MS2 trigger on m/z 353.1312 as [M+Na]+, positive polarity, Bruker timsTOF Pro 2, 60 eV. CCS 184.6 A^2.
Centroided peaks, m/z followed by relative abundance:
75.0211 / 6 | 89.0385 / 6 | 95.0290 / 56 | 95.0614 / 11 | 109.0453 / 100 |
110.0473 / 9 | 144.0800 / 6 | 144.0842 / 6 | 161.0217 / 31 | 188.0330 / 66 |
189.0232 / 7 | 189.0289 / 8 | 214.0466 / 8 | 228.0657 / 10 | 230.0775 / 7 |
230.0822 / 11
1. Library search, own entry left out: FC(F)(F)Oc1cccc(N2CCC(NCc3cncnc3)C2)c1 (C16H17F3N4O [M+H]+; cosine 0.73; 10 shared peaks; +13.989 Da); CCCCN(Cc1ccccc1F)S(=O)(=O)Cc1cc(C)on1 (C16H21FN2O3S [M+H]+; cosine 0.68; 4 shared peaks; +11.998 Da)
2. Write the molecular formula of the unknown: C15H23FN2O3S
3. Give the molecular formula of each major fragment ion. 109.0453 C7H6F+; 95.0290 C6H4F+; 89.0385 C7H5+
4. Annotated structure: CCN(CC(=O)NC(C)(C)C)S(=O)(=O)Cc1cccc(F)c1
5. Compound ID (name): N-tert-butyl-2-[N-ethyl(3-fluorophenyl)methanesulfonamido]acetamide
